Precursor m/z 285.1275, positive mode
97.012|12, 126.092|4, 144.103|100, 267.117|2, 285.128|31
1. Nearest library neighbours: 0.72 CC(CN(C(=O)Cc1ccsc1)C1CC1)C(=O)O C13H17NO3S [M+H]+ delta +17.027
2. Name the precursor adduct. [M+H]+
3. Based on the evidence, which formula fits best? C13H20N2O3S
4. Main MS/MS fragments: 144.103 C7H14NO2+, 126.092 C7H12NO+, 97.012 C5H5S+
5. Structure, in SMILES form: CC(C(=O)NCc1cccs1)N1CC(O)CC1CO
6. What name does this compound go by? 2-[(2S,4S)-4-hydroxy-2-(hydroxymethyl)pyrrolidin-1-yl]-N-[(thiophen-2-yl)methyl]propanamide
7. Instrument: Bruker timsTOF Pro 2
8. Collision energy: stepped 20/40/60 eV
9. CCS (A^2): 165.1
